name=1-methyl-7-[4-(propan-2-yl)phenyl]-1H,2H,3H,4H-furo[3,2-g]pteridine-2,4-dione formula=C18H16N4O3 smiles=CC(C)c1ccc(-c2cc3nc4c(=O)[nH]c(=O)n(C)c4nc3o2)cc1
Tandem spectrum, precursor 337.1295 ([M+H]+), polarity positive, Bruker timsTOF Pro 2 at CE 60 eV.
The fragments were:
129.0699:6 140.0501:6 141.0699:5 147.0805:7 154.0659:7 166.0651:11 167.0709:7 193.0768:11 209.1064:6 235.0784:6 236.0814:6 247.0990:7 250.0977:22 262.0850:8 275.0930:45 288.0642:16 289.0699:8 294.0751:16 295.0806:9 321.0987:100
